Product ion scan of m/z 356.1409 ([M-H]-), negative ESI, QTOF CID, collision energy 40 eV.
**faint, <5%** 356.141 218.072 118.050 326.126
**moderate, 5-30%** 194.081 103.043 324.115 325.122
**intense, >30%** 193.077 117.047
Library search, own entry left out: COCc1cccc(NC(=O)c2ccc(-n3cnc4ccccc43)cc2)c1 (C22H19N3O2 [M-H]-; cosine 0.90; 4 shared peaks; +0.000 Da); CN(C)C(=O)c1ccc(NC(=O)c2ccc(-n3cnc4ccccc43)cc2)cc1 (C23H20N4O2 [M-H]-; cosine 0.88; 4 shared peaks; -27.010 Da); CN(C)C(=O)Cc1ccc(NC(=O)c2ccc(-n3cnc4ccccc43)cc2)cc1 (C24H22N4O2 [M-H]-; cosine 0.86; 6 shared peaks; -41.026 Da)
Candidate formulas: C9H18F3N9O3 (-0.8 ppm), C22H19N3O2 (+1.3 ppm), C16H25Cl2N5 (-1.5 ppm), C9H21ClF5N7 (+4.1 ppm), C19H23N3O2S (-8.2 ppm); 68 CHNOPSFCl formulas within 10 ppm
Molecular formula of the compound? C22H19N3O2
Structure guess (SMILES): COCc1ccc(NC(=O)c2ccc(-n3cnc4ccccc43)cc2)cc1
Which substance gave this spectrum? 4-(1H-1,3-benzodiazol-1-yl)-N-[4-(methoxymethyl)phenyl]benzamide
